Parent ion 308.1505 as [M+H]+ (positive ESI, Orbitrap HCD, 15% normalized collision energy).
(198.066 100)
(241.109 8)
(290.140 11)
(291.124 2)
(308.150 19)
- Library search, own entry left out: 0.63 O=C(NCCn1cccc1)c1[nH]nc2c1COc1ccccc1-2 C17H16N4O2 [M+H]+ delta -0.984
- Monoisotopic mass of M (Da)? 307.1433
- Which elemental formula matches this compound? C17H17N5O
- Elemental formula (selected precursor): C17H18N5O+
- Structure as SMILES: O=C(NCCn1cccc1)c1cccc(Nc2ncccn2)c1
